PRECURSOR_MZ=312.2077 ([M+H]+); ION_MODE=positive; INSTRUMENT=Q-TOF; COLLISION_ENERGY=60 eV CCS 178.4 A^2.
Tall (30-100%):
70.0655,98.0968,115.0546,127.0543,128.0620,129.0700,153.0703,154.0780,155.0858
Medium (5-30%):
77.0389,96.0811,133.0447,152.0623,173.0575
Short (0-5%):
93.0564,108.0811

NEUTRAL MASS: 311.1998
PRECURSOR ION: C19H26N3O+
FRAGMENTS: 155.0858 C12H11+, 154.0780 C12H10+, 153.0703 C12H9+, 129.0700 C10H9+, 128.0620 C10H8+, 127.0543 C10H7+, 98.0968 C6H12N+, 70.0655 C4H8N+
DIAGNOSTIC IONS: 77.0389 = phenyl
FORMULA: C19H25N3O
RDBE: 9
GROUPS: tertiary amine, urea, benzene ring, piperidine
SMILES: CC(NC(=O)NC1CCCN(C)C1)c1cccc2ccccc12
